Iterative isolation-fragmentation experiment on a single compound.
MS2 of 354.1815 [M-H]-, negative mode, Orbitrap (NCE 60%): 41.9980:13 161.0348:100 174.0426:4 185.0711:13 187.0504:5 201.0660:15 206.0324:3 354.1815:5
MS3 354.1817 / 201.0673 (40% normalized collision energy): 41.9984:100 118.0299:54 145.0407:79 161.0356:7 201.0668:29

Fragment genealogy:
C20H24N3O3-, minus C9H15NO gives C11H9N2O2-
Q: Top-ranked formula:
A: C20H25N3O3
Q: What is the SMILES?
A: O=C(CCCn1c(=O)[nH]c2ccccc2c1=O)NCCC1=CCCCC1
